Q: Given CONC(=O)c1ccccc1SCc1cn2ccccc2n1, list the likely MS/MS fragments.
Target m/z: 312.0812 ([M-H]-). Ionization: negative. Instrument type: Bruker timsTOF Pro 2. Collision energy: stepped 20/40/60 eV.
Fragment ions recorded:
big peaks [>30%]: 150.0020. mid-size peaks [5-30%]: 131.0615	265.0431	312.0795.
CCS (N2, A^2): 174.2
